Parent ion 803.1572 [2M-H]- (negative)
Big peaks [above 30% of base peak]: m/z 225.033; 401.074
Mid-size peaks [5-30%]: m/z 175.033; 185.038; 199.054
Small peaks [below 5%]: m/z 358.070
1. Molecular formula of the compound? C18H18N4O3S2
2. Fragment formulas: 185.038 C7H9N2O2S-
3. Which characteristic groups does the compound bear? sulfonamide; urea; benzene ring; thiazole
4. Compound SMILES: Cc1cc(S(N)(=O)=O)ccc1CNC(=O)Nc1ncc(-c2ccccc2)s1
5. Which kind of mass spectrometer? Bruker timsTOF Pro 2
6. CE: 40 eV
7. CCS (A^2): 274.1
